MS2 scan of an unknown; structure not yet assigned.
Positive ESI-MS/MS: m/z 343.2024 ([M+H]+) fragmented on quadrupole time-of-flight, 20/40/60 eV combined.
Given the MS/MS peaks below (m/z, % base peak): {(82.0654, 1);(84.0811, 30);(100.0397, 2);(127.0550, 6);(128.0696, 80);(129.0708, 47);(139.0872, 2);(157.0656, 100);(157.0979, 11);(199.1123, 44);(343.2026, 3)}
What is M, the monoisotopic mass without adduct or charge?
342.1943
What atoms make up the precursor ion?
C20H27N2O3+
Peak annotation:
157.0656 C11H9O+, 129.0708 C10H9+, 128.0696 C6H10NO2+
Give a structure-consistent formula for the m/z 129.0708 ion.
C10H9+
Name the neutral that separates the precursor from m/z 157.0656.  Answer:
C9H18N2O2
What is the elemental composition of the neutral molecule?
C20H26N2O3
Calc. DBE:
9
Functional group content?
alcohol; urea; benzene ring; pyrrolidine
Deduced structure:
CC(C)Oc1ccc2ccccc2c1CNC(=O)N1CCC(C)(O)C1
